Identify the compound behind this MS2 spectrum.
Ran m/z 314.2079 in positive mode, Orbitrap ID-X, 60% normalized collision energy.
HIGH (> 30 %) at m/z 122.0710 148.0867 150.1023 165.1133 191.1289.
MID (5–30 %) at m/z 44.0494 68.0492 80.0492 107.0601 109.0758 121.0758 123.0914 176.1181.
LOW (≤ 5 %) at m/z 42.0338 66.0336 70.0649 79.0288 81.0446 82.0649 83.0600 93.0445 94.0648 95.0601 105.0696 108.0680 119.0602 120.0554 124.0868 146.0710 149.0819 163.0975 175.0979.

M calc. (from [M+H]+): 314.2079 - 1.0073 = 313.2006 Da
Only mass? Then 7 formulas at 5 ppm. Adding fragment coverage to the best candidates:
C15H27N3O4 +1.5 ppm, 58%
C16H23N7 -2.8 ppm, 99%
C9H28N7O3P +4.8 ppm, 24%
Result: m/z 165.1133 explained (C8H13N4+, C16H23N7); not explained (C15H27N3O4).
Fragment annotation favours C16H23N7, with a -2.8 ppm error and RDBE of 9.
Subformula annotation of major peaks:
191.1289 C10H15N4+, loss of C6H9N3
165.1133 C8H13N4+, loss of C8H11N3
150.1023 C8H12N3+, loss of C8H12N4
148.0867 C8H10N3+, loss of C8H14N4
122.0710 C6H8N3+, loss of C10H16N4
The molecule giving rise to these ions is Cc1cc(N2CCN(c3ccc(N(C)C)nn3)CC2)nc(C)n1 (C16H23N7).
